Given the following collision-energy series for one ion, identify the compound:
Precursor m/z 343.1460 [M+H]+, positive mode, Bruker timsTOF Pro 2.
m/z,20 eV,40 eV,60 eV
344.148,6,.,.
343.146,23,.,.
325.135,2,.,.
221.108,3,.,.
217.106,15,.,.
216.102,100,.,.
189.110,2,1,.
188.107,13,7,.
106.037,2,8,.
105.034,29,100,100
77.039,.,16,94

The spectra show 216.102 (C13H14NO2+) as the strongest signal at low energy, with 105.034 (C7H5O+) taking its place at high energy.
{"formula": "C19H19FN2O3", "smiles": "O=C(Nc1ccc(O)cc1F)C1CCCN(C(=O)c2ccccc2)C1"}
